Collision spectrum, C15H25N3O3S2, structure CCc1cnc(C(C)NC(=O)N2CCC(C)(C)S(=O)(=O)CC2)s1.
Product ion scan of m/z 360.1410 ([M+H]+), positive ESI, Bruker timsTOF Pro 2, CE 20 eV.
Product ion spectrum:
mz = 140.054; rel_int = 33; annotation = C7H10NS+
mz = 178.090; rel_int = 25; annotation = C7H16NO2S+
mz = 183.060; rel_int = 100; annotation = C8H11N2OS+
mz = 360.141; rel_int = 80; annotation = C15H26N3O3S2+
